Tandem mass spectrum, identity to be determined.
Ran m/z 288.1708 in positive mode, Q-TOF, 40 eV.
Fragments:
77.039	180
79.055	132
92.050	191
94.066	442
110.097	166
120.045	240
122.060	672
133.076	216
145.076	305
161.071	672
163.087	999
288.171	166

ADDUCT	[M+H]+
FORMULA	C16H21N3O2
SMILES	C1CC(O)(C2CC2)CN1C(=O)c1cnc(C)nc1C1CC1
